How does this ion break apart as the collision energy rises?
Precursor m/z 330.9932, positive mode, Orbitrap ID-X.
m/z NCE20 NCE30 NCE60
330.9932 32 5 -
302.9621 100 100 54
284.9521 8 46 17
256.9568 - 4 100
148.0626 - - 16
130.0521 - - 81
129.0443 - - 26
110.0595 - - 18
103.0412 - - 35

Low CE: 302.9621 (C9H8IN2O2+) most intense. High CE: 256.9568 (C8H6IN2+) most intense.
{"adduct": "[M+H]+", "formula": "C11H11IN2O2", "smiles": "c1(C)ccc2nc(C(=O)OCC)c(I)n2c1"}
